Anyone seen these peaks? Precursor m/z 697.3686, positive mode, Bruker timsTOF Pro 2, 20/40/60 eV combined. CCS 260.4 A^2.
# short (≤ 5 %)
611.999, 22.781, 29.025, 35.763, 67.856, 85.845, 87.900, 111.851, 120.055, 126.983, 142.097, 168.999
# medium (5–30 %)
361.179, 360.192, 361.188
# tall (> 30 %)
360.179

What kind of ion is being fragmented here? [2M+Na]+. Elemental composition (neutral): C19H23N5O. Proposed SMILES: CC(NC(=O)N(C)CCc1cccc2ccccc12)c1nncn1C.
